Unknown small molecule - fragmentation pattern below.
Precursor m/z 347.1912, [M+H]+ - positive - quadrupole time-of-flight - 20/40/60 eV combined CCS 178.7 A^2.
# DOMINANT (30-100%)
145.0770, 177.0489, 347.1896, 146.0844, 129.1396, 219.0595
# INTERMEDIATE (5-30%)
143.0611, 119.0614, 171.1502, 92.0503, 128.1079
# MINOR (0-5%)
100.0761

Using [M+H]+, the arithmetic 347.1912 - 1.0073 gives 346.1839 Da for M.
Of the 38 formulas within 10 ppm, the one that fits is C18H26N4OS (+3.4 ppm, RDBE 8).
Fragment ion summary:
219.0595 C11H11N2OS+, loss of C7H16N2
177.0489 C9H9N2S+, loss of C9H18N2O
171.1502 C9H19N2O+, loss of C9H8N2S
146.0844 C9H10N2+, loss of C9H17N2OS
145.0770 C9H9N2+, loss of C9H18N2OS
143.0611 C9H7N2+, loss of C9H20N2OS
129.1396 C7H17N2+, loss of C11H10N2OS
119.0614 C7H7N2+, loss of C11H20N2OS
92.0503 C6H6N+, loss of C12H21N3OS
Parts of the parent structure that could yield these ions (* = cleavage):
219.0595 *C(=O)CSC(C)c1nc2ccccc2[nH]1
177.0489 *SC(C)c1nc2ccccc2[nH]1
171.1502 *CC(=O)N1CCCN(CC)CC1
146.0844 *C(C)c1nc2ccccc2[nH]1
Formula C18H26N4OS - structure CCN1CCCN(C(=O)CSC(C)c2nc3ccccc3[nH]2)CC1.
